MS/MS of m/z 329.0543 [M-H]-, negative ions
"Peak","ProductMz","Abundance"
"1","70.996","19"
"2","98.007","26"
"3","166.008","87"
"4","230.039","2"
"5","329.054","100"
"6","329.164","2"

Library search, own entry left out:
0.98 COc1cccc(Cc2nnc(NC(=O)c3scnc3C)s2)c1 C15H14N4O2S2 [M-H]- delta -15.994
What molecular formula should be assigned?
C15H14N4OS2
Proposed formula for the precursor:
C15H13N4OS2-
Give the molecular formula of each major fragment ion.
98.007 C4H4NS-
Structural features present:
amide; benzene ring; thiazole
Elucidated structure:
c1(Cc2nnc(NC(=O)c3scnc3C)s2)ccc(C)cc1
Which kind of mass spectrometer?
Bruker timsTOF Pro 2
Which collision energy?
stepped 20/40/60 eV
CCS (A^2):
184.6
